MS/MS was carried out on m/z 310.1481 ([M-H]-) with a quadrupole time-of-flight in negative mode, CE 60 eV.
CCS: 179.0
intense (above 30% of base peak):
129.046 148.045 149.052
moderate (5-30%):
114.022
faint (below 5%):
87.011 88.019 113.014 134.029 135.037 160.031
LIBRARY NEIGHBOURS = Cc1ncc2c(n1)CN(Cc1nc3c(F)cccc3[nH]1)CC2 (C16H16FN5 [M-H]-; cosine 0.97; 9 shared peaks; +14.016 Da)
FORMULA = C17H18FN5
FRAGMENTS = 149.052 C8H6FN2-; 148.045 C8H5FN2-; 129.046 C8H5N2-; 88.019 C6H2N-
SMILES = CCc1ncc2c(n1)CN(Cc1nc3c(F)cccc3[nH]1)CC2
